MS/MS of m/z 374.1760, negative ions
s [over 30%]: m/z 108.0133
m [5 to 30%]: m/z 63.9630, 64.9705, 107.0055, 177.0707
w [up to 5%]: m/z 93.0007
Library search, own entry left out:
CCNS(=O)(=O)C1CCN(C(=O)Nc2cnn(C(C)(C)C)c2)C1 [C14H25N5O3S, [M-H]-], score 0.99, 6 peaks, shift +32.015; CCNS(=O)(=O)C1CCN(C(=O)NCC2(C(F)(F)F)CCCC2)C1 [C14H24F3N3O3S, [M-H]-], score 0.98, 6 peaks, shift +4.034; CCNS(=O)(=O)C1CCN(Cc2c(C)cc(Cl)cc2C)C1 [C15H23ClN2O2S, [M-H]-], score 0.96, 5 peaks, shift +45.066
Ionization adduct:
[M-H]-
What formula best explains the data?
C16H29N3O5S
Peak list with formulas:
108.0133 C2H6NO2S-; 107.0055 C2H5NO2S-; 64.9705 HO2S-; 63.9630 O2S-
Structure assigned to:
N-{1,9-dioxaspiro[5.5]undecan-4-yl}-3-(ethylsulfamoyl)pyrrolidine-1-carboxamide
2D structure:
CCNS(=O)(=O)C1CCN(C(=O)NC2CCOC3(CCOCC3)C2)C1
Instrument:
Bruker timsTOF Pro 2
Energy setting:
60 eV
Collision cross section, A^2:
187.6
